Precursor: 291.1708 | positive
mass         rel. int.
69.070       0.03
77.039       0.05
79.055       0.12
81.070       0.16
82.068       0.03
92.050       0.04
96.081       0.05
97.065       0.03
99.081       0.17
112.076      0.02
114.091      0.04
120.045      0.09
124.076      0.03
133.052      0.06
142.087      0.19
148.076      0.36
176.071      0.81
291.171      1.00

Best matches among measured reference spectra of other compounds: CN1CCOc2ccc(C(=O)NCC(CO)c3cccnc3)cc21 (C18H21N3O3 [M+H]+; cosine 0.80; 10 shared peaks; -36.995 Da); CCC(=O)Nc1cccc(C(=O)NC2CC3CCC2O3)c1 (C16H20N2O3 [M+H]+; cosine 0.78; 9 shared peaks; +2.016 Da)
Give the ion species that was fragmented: [M+H]+
Anyone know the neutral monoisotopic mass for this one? 290.1630
Based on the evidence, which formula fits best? C16H22N2O3
Note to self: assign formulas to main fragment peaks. 176.071 C10H10NO2+; 148.076 C9H10NO+; 142.087 C7H12NO2+; 133.052 C8H7NO+; 120.045 C7H6NO+; 99.081 C6H11O+; 81.070 C6H9+; 79.055 C6H7+
Top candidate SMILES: CN1CCOc2ccc(C(=O)N3CCC(CCO)C3)cc21
MS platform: Bruker timsTOF Pro 2
Which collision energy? 20/40/60 eV combined
Collision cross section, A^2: 170.3
